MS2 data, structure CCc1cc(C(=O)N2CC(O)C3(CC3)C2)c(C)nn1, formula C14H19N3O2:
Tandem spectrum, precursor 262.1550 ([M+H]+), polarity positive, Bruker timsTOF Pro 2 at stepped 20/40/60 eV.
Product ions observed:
- High [30-100%]: 262.1565 [C14H20N3O2+]
- Mid [5-30%]: 151.0871 [C8H11N2O+]; 123.0922 [C7H11N2+]; 122.0843 [C7H10N2+]; 121.0766 [C7H9N2+]; 93.0455 [C5H5N2+]; 107.0610 [C6H7N2+]; 108.0689 [C6H8N2+]; 149.0714 [C8H9N2O+]
- Low [0-5%]: 178.0981 [C9H12N3O+]; 94.0532 [C5H6N2+]; 96.0453 [C5H6NO+]
